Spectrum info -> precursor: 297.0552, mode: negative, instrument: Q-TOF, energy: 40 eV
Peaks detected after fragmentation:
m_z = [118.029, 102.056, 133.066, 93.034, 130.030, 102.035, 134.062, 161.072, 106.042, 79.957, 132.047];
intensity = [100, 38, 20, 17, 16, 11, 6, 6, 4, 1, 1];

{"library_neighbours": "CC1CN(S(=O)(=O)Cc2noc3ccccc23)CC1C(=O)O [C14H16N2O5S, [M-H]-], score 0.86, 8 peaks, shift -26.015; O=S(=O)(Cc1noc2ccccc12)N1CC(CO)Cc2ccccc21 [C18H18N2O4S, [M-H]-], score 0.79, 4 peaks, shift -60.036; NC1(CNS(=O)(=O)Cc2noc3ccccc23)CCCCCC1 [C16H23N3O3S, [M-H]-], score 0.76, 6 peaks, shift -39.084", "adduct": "[M-H]-", "formula": "C12H14N2O5S", "fragments": "130.030 C8H4NO-, 118.029 C7H4NO-, 102.056 C4H8NO2-", "groups": "carboxylic acid; sulfonamide; benzene ring", "name": "3-[N-methyl(1,2-benzoxazol-3-yl)methanesulfonamido]propanoic acid", "smiles": "C(c1noc2ccccc12)S(=O)(=O)N(C)CCC(=O)O"}
